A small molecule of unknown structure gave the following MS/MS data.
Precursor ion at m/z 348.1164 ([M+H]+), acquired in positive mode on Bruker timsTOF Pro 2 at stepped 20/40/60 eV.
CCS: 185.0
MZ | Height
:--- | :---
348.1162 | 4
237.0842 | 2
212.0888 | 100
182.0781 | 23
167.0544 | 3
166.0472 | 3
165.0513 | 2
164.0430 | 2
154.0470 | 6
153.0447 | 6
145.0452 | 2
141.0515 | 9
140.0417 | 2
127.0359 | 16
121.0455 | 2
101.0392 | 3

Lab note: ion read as [M+H]+, so M = 348.1164 - 1.0073 = 347.1091 Da.
Mass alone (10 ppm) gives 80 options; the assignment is C17H15F2N3O3, error +2.8 ppm, RDBE 11.
Taking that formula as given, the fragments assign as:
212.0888 C11H12F2NO+, loss of C6H4N2O2
182.0781 C10H10F2N+, loss of C7H6N2O3
166.0472 C9H6F2N+, loss of C8H10N2O3
154.0470 C8H6F2N+, loss of C9H10N2O3
141.0515 C8H7F2+, loss of C9H9N3O3
127.0359 C7H5F2+, loss of C10H11N3O3
Structure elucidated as N1(Cc2nnc(-c3ccco3)o2)CCOC(c2ccc(F)c(F)c2)C1; its formula is C17H15F2N3O3.
